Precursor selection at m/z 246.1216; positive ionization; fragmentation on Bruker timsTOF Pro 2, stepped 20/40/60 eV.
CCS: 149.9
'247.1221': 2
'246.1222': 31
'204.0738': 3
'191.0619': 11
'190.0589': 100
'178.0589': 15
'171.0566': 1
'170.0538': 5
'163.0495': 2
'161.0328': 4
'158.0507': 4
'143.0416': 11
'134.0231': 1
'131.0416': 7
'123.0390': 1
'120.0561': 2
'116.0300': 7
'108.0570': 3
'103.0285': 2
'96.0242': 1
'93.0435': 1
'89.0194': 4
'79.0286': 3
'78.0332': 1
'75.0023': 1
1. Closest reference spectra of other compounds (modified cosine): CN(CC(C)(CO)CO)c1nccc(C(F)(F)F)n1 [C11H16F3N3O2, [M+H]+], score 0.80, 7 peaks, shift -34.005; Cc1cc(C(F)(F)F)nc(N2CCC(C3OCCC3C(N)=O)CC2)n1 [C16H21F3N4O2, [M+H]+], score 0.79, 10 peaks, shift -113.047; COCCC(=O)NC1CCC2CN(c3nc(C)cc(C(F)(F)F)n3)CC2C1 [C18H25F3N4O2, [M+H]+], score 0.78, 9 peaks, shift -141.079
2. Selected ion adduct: [M+H-H2O]+
3. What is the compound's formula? C11H16F3N3O
4. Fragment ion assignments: 190.0589 C7H7F3N3+; 178.0589 C6H7F3N3+; 170.0538 C7H6F2N3+; 161.0328 C6H4F3N2+; 143.0416 C6H5F2N2+; 108.0570 C5H6N3+
5. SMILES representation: CCCC(O)CNc1nc(C)cc(C(F)(F)F)n1
